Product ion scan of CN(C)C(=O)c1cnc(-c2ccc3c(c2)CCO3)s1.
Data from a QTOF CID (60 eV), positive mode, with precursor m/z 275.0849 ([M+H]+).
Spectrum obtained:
163.0216 ... 1.00
91.0543 ... 0.64
72.0441 ... 0.63
146.0603 ... 0.41
145.0525 ... 0.28
134.0187 ... 0.18
189.0249 ... 0.16
135.0257 ... 0.14
202.0333 ... 0.12
116.0495 ... 0.12
117.0573 ... 0.11
204.0476 ... 0.09
